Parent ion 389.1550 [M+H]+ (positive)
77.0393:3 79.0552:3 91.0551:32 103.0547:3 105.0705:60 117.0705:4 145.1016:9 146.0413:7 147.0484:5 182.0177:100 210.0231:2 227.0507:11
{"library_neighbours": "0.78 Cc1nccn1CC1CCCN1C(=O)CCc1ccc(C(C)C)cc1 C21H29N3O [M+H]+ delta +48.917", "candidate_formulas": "C25H21FO3 (+0.6 ppm), C18H29O5PS (+1.0 ppm), C20H22ClFN4O (+2.9 ppm), C23H20F4O (+6.9 ppm); 124 CHNOPSFCl formulas within 10 ppm", "formula": "C20H22ClFN4O", "fragments": "227.0507 C9H9ClFN4+, 145.1016 C11H13+, 103.0547 C8H7+", "smiles": "CC(C)(CO)C(NCc1cn(-c2ccc(F)c(Cl)c2)nn1)c1ccccc1", "instrument": "Bruker timsTOF Pro 2", "collision_energy": "40 eV", "ccs": "198.3"}
